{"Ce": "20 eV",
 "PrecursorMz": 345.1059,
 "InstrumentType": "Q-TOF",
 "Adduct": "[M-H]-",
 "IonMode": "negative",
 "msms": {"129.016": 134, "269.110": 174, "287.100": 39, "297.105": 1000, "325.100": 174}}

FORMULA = C18H16F2N2O3
PRECURSOR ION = C18H15F2N2O3-
FRAGMENTS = 325.100 C18H14FN2O3-, 297.105 C17H14FN2O2-, 287.100 C16H13F2N2O-, 129.016 C6H3F2O-
NAME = 2-(2,4-difluorophenoxy)-N-(1-methyl-2-oxo-1,2,3,4-tetrahydroquinolin-6-yl)acetamide
SMILES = CN1C(=O)CCc2cc(NC(=O)COc3ccc(F)cc3F)ccc21
